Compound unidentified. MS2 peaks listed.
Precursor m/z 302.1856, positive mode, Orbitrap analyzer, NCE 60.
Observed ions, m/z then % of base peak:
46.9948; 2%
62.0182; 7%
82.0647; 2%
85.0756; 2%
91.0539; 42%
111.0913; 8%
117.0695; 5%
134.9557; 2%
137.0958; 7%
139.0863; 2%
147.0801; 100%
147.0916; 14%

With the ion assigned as [M+H]+, the free molecule has mass 302.1856 - 1.0073 = 301.1783.
Formula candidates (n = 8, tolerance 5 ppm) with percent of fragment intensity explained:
C14H27ClF3N -0.3 ppm, 52%
C12H24ClN7 +0.5 ppm, 80%
C17H23N3O2 -2.3 ppm, 95%
C8H25FN7O2P -2.7 ppm, 66%
C10H20FN9O +2.8 ppm, 95%
Parsimony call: C17H23N3O2 (-2.3 ppm, RDBE 8) beats C10H20FN9O, which covers the fragments equally but needs more heteroatom kinds.
Can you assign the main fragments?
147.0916 C9H11N2+, loss of C8H13NO2
147.0801 C10H11O+, loss of C7H13N3O
117.0695 C9H9+, loss of C8H15N3O2
111.0913 C6H11N2+, loss of C11H13NO2
91.0539 C7H7+, loss of C10H17N3O2; benzyl/tropylium
Fragment-to-structure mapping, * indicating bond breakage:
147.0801 *C(=O)c1ccc(CCC)cc1
117.0695 *c1ccc(CCC)cc1
91.0539 *Cc1ccc(*)cc1
It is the C17H23N3O2 compound drawn as CCCc1ccc(C(=O)N2CC(N3CCNC(=O)C3)C2)cc1.
